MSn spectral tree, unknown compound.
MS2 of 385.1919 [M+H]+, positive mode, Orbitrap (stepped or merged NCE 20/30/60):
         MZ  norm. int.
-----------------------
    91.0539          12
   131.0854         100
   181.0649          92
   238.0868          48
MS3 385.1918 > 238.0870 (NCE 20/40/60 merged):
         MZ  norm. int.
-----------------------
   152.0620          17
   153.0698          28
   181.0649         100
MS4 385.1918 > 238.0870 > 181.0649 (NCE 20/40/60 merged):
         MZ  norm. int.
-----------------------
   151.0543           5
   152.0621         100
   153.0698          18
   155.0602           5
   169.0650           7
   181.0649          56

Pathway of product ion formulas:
C25H25N2O2+ -(C10H13N)-> C15H12NO2+ -(C2H3NO)-> C13H9O+
Q: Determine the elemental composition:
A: C25H24N2O2
Q: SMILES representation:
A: c1cc(-c2ccccc2)ccc1C(=O)NCC(=O)NC1CCCc2ccccc21
